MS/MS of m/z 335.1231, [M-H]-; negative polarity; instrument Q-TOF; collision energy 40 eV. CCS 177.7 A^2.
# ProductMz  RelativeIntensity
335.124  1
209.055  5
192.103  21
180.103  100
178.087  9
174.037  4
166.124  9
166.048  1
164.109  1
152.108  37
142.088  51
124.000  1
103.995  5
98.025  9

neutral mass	336.1297
formula	C14H19F3N2O4
fragments	209.055 C7H8F3N2O2-, 192.103 C11H14NO2-, 180.103 C10H14NO2-, 178.087 C10H12NO2-, 166.124 C10H16NO-, 152.108 C9H14NO-, 142.088 C7H12NO2-, 98.025 C4H4NO2-
smiles	C1CCCCC1(NC(=O)C1CC(=O)N(CC(F)(F)F)C1)C(=O)O
